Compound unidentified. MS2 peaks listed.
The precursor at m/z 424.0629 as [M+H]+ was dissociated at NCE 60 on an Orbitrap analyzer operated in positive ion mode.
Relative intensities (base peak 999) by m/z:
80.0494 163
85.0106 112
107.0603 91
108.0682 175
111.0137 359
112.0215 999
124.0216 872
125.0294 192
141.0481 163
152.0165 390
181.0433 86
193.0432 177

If [M+H]+ is correct, the neutral compound is 424.0629 - 1.0073 = 423.0556 Da.
With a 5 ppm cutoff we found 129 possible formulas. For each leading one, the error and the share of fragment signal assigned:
C20H14ClN5O2S -0.1 ppm, 100%
C19H14N5O3PS +0.3 ppm, 100%
C17H17N3O6S2 -0.6 ppm, 100%
C13H13F4N7OS2 -0.7 ppm, 100%
Rather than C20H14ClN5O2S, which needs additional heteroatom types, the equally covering C17H17N3O6S2 is selected (-0.6 ppm, RDBE 11).
Product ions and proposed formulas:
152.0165 C7H6NOS+, loss of C10H12N2O5S
125.0294 C6H7NS+, loss of C11H11N2O6S
124.0216 C6H6NS+, loss of C11H12N2O6S
112.0215 C5H6NS+, loss of C12H12N2O6S
111.0137 C5H5NS+, loss of C12H13N2O6S
Bond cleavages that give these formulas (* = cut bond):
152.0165 *C(=O)CSc1ccncc1
125.0294 *CSc1ccncc1
124.0216 *CSc1ccncc1
112.0215 *Sc1ccncc1
These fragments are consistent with cephapirin, C17H17N3O6S2 (CC(=O)OCC1=C(C(=O)O)N2C(=O)C(NC(=O)CSc3ccncc3)C2SC1).
